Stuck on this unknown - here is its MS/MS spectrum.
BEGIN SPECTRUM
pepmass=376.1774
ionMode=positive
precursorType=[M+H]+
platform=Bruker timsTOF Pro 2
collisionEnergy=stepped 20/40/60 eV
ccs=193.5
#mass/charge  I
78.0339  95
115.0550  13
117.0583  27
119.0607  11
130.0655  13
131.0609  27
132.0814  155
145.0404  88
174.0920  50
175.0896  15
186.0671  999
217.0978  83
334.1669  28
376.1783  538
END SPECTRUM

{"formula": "C21H21N5O2", "smiles": "CC(=O)Nc1cccc2c1CCN(C(=O)c1cnn(-c3ccccn3)c1C)C2"}
